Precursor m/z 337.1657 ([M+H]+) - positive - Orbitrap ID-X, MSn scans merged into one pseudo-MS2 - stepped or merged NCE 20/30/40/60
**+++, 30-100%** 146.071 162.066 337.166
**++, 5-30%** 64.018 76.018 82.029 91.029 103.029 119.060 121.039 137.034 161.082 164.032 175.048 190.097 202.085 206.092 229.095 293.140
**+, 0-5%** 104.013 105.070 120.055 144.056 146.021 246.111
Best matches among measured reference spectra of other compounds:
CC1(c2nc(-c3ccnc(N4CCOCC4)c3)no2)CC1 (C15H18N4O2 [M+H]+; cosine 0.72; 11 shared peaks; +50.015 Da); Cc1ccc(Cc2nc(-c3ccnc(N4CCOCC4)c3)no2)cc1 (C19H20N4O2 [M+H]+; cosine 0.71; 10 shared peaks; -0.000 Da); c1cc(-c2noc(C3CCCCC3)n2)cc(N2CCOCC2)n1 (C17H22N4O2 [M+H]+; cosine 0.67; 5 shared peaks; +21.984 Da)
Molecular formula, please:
C19H20N4O2
Groups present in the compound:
benzene ring; pyridine; morpholine
Structure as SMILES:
c1ccc(CCc2nc(-c3ccnc(N4CCOCC4)c3)no2)cc1
Molecule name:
4-{4-[5-(2-PHENYLETHYL)-1,2,4-OXADIAZOL-3-YL]PYRIDIN-2-YL}MORPHOLINE
